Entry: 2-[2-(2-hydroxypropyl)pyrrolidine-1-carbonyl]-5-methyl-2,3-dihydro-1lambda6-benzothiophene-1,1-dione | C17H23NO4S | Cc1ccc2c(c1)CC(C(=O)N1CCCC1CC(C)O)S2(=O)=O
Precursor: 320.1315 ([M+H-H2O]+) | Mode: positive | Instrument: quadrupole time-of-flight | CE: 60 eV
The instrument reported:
strong (>30%): 117.0702 [C9H9+] 115.0545 [C9H7+] 91.0547 [C7H7+] 70.0651 [C4H8N+]
medium (5-30%): 145.0645 [C10H9O+] 125.0427 [C7H9S+] 67.0543 [C5H7+]
weak (<5%): 147.0266
